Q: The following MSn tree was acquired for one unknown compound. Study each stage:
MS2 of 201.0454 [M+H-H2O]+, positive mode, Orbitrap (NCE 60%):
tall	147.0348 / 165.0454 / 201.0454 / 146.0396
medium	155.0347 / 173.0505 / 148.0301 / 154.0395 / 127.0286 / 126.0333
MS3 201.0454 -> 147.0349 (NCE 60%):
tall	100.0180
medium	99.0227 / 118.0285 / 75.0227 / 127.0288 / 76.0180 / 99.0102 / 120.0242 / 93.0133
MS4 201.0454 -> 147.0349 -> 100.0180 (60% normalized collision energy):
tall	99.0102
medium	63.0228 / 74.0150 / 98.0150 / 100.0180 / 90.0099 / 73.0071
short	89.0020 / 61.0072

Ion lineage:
C11H6FN2O+ -(C3H2O)-> C8H4FN2+ -(CH2FN)-> C7H2N+
FORMULA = C11H7FN2O2
SMILES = c1ccc(F)c(C(=O)O)c1-c1ncccn1
NAME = 2-fluoro-6-(pyrimidin-2-yl)benzoic acid
